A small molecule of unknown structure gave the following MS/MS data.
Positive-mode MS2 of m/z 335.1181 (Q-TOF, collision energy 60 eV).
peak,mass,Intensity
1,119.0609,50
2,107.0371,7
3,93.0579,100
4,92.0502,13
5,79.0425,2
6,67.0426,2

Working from [M+H]+: M = 335.1181 - 1.0073 = 334.1108 Da.
formula_candidates=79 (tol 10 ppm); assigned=C15H18N4O3S; error=+2.6 ppm; rdbe=9
Sub-formulas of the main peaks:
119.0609 C7H7N2+, loss of C8H12N2O3S
93.0579 C6H7N+, loss of C9H12N3O3S
92.0502 C6H6N+, loss of C9H13N3O3S
Proposed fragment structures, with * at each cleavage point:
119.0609 *N1CCc2ccncc21
93.0579 *Cc1ccncc1*
92.0502 *Cc1ccncc1*
The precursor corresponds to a C15H18N4O3S species with structure CN(C)C(=O)c1cc(S(=O)(=O)N2CCc3ccncc32)cn1C.
